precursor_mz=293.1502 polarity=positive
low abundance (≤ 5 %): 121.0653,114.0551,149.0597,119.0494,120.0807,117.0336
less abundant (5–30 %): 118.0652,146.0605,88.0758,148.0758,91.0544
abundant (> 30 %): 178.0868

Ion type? [M+H]+. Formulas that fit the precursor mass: C12H21FN2O5 (-1.8 ppm), C15H20N2O4 (+2.1 ppm), C10H21ClN6O2 (+5.0 ppm); 23 CHNOPSFCl formulas within 10 ppm. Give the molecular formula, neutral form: C15H20N2O4. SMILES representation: c1cc(C)c(NCC(=O)N2CCOCC2)cc1C(=O)OC. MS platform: Bruker timsTOF Pro 2. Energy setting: 40 eV. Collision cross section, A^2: 172.3.
